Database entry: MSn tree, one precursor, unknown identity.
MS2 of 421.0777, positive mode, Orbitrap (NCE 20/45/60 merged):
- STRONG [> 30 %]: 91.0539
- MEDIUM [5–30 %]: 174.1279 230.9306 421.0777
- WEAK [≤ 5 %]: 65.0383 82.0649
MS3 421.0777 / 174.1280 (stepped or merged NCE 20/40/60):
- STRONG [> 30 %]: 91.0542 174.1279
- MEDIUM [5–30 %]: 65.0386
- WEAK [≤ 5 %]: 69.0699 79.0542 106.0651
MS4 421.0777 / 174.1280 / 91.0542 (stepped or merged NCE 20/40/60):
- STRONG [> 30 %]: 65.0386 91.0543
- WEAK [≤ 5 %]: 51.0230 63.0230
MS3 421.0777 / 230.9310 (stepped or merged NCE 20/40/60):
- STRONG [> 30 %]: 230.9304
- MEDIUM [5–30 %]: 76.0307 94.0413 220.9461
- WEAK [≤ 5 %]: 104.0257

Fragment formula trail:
C19H22IN2O+, minus C7H6INO gives C12H16N+, minus C5H9N gives C7H7+
C19H22IN2O+, minus C12H18N2 gives C7H4IO+
Adduct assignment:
[M+H]+
Formula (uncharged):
C19H21IN2O
Connectivity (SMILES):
O=C(NC1CCN(Cc2ccccc2)CC1)c1ccc(I)cc1
Q: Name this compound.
4-IBP
